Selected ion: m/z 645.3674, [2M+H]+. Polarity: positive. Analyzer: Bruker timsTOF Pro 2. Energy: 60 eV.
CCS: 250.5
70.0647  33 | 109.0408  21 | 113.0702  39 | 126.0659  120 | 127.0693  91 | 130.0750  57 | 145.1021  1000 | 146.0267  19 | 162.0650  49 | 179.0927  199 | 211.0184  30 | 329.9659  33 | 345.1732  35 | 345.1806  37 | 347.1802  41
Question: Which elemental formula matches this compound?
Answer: C19H22N4O
Question: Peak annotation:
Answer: 179.0927 C8H11N4O+; 162.0650 C8H8N3O+; 145.1021 C11H13+; 126.0659 C5H8N3O+; 70.0647 C4H8N+
Question: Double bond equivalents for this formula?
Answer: 11
Question: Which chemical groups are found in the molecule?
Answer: amide; nitrile; benzene ring; pyrazole
Question: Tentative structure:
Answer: Cc1c(C(=O)NC2c3ccccc3CCC2C)cnn1CCC#N
Question: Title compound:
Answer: 1-(2-cyanoethyl)-5-methyl-N-(2-methyl-1,2,3,4-tetrahydronaphthalen-1-yl)-1H-pyrazole-4-carboxamide
